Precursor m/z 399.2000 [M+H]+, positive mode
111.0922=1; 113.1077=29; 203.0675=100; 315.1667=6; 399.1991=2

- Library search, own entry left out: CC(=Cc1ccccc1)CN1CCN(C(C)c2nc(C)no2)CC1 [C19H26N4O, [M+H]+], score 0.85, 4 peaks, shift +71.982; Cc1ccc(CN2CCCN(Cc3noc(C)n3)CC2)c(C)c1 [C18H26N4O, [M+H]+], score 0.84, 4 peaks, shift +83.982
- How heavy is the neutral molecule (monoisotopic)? 398.1918
- what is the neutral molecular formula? C22H24F2N4O
- Assigned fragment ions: 315.1667 C19H21F2N2+; 203.0675 C13H9F2+; 113.1077 C6H13N2+
- Can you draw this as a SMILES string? CC(c1nnc(C)o1)N1CCN(C(c2ccc(F)cc2)c2ccc(F)cc2)CC1
- What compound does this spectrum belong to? 1-[bis(4-fluorophenyl)methyl]-4-[1-(5-methyl-1,3,4-oxadiazol-2-yl)ethyl]piperazine
- MS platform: Bruker timsTOF Pro 2
- CE: 20 eV
- Collision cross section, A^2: 192.8
